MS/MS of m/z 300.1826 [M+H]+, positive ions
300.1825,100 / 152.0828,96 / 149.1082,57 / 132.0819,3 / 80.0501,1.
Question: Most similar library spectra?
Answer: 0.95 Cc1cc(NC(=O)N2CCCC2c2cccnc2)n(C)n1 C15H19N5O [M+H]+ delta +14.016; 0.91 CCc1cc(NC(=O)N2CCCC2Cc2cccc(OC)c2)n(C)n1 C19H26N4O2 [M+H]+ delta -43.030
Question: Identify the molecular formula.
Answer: C16H21N5O
Question: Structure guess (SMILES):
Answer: Cc1nn(C)c(C)c1NC(=O)N1CCCC1c1cccnc1
Question: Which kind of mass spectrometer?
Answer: Bruker timsTOF Pro 2
Question: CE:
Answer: 20 eV
Question: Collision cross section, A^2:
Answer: 174.3
